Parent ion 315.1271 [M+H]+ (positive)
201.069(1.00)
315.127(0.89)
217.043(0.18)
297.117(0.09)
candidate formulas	C15H20ClFN2O2 (+0.3 ppm), C16H18N4OS (-1.0 ppm), C17H24Cl2O (-1.9 ppm), C10H21Cl2FN6 (+3.0 ppm), C13H19FN4O2S (-4.6 ppm); 22 CHNOPSFCl formulas within 5 ppm
formula	C16H18N4OS
precursor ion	C16H19N4OS+
groups	amide, benzene ring, indole, thiazole
smiles	CC(C)CNc1nc(C(=O)Nc2cccc3[nH]ccc23)cs1
instrument	Orbitrap ID-X
collision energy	20% (normalized)
